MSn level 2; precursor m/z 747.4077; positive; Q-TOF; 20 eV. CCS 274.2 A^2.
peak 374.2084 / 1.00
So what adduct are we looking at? [2M+H]+
Neutral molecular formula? C20H27N3O4
